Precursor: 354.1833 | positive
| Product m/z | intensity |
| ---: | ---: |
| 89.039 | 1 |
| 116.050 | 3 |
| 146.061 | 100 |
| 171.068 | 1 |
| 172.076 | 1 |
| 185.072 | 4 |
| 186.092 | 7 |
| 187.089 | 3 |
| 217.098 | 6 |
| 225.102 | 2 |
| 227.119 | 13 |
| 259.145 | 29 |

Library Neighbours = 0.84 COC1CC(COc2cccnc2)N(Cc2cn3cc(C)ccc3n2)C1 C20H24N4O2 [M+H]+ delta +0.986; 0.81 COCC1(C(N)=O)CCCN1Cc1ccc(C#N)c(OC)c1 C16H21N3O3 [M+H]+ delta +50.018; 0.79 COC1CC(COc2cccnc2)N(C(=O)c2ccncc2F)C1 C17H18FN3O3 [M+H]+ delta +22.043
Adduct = [M+H]+
Neutral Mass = 353.1739
Formula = C20H23N3O3
Precursor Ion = C20H24N3O3+
Fragments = 259.145 C15H19N2O2+; 227.119 C14H15N2O+; 146.061 C9H8NO+
Smiles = COc1cc(CN2CC(OC)CC2COc2cccnc2)ccc1C#N
Instrument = Bruker timsTOF Pro 2
Collision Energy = 40 eV
Ccs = 180.1
